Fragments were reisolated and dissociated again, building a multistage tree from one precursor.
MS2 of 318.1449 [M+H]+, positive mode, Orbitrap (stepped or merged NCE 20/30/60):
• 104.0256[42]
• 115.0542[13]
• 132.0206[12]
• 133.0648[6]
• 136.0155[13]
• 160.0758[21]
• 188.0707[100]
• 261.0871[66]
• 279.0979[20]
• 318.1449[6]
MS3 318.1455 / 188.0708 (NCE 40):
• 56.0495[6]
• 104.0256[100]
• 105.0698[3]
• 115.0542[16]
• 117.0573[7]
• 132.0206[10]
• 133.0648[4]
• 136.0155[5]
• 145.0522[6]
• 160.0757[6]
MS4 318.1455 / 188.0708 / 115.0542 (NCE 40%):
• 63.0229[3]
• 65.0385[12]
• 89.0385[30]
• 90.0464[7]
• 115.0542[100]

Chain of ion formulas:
C16H20N3O4+, minus C5H10N2O2 gives C11H10NO2+
1. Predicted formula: C16H19N3O4
2. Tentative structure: NC(=O)C1CN(C(=O)c2ccc(C(=O)NC3CC3)cc2)CCO1
